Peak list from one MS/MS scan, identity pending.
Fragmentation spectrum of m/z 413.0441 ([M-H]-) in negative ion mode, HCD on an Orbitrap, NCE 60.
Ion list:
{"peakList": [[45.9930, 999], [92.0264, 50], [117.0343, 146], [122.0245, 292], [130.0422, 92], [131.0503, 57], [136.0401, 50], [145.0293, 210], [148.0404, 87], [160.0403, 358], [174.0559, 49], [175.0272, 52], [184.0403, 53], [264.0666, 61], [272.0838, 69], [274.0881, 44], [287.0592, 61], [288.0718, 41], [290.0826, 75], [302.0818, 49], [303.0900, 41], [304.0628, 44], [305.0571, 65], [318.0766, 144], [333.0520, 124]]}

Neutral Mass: 414.0522
Precursor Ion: C19H13N2O7S-
Fragments: 160.0403 C9H6NO2-, 122.0245 C6H4NO2-, 45.9930 NO2-
Formula: C19H14N2O7S
Rdbe: 14
Groups: ketone; nitro; benzene ring
Smiles: O=C1C(=Cc2ccc([N+](=O)[O-])cc2)CS(=O)(=O)CC1=Cc1ccc([N+](=O)[O-])cc1
